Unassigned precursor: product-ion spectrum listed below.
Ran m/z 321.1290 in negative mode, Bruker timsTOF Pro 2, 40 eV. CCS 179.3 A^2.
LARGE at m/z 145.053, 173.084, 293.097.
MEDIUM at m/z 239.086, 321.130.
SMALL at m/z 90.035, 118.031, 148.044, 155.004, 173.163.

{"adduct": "[M-H]-", "neutral_mass": "322.1351", "fragments": "293.097 C14H17N2O3S-, 239.086 C11H15N2O2S-, 173.084 C11H11NO-, 145.053 C9H7NO-, 90.035 C6H4N-", "neutral_losses": "C2H4 (ethylene) to 293.097", "formula": "C16H22N2O3S", "smiles": "O=C(Nc1cccc(S(=O)(=O)N2CCCCC2)c1)C1CCC1"}
